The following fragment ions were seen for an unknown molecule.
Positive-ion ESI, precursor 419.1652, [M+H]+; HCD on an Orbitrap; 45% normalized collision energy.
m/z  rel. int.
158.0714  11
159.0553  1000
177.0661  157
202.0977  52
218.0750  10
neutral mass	418.1576
precursor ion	C22H23N6OS+
fragments	202.0977 C11H12N3O+, 159.0553 C9H7N2O+
formula	C22H22N6OS
smiles	Cc1csc(-c2ccc(N3CCN(C(=O)c4nn(C)c5ccccc45)CC3)nc2)n1
name	1-METHYL-3-{4-[5-(4-METHYL-1,3-THIAZOL-2-YL)PYRIDIN-2-YL]PIPERAZINE-1-CARBONYL}-1H-INDAZOLE
